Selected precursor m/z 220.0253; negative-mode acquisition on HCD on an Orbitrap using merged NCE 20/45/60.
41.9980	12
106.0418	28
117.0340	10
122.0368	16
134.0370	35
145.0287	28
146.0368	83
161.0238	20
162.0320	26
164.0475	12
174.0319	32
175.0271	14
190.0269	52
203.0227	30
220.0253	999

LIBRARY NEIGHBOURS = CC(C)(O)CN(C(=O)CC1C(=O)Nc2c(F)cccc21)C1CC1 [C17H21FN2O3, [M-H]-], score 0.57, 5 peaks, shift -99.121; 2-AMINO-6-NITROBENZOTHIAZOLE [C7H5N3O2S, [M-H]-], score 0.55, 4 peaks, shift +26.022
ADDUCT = [M-H]-
FORMULA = C10H7NO5
SMILES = Cc1cc(=O)oc2c([N+](=O)[O-])c(O)ccc12
